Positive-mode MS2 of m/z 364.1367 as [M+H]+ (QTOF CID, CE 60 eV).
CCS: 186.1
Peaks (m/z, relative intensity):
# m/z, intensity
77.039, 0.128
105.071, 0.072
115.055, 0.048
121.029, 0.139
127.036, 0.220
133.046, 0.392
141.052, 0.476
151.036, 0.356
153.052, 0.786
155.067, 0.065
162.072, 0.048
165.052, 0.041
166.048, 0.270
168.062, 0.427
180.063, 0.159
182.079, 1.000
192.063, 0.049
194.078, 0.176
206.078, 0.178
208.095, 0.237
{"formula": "C19H19F2NO4", "smiles": "O=C(O)c1ccc(OCC(O)CN2CCc3c(F)cc(F)cc3C2)cc1"}
